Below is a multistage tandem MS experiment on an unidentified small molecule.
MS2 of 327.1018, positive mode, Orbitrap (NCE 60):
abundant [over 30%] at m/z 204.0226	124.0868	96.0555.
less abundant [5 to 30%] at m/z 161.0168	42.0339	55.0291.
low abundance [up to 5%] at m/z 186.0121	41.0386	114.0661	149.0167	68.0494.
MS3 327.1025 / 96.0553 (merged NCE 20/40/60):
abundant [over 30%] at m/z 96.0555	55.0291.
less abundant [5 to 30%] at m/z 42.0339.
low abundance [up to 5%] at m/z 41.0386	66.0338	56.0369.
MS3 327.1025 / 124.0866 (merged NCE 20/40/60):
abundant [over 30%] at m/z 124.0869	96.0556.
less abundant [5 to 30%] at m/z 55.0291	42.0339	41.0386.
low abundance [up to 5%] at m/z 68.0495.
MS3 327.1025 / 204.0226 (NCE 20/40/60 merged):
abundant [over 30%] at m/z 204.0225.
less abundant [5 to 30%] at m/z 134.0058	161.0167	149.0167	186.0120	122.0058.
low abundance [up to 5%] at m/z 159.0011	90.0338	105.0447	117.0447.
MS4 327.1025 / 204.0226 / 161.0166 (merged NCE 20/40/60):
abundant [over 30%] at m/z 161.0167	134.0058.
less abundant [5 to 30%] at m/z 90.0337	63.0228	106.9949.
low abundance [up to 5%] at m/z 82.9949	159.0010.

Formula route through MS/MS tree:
C15H15N6OS+, minus C11H9N3OS gives C4H6N3+
C15H15N6OS+, minus C9H5N3OS gives C6H10N3+
C15H15N6OS+, minus C6H9N3 gives C9H6N3OS+, minus CHNO gives C8H5N2S+
ADDUCT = [M+H]+
FORMULA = C15H14N6OS
SMILES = CCn1nc(C)c(Cn2cnc3c(sc4ncccc43)c2=O)n1
